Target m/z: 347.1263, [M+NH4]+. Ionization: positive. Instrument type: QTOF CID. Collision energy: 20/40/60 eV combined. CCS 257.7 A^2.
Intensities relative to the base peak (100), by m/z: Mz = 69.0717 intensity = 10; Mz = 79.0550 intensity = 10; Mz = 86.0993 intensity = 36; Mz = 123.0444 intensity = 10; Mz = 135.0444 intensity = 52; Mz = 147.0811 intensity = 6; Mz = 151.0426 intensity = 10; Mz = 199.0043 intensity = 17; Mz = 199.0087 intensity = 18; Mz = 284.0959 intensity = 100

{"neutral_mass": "329.0933", "precursor_ion": "C14H23N2O6S+", "formula": "C14H19NO6S", "groups": "carboxylic acid, sulfonamide, benzene ring", "name": "3-methyl-2-(6-methyl-1,3-dioxaindane-5-sulfonamido)pentanoic acid", "smiles": "CCC(C)C(NS(=O)(=O)c1cc2c(cc1C)OCO2)C(=O)O"}
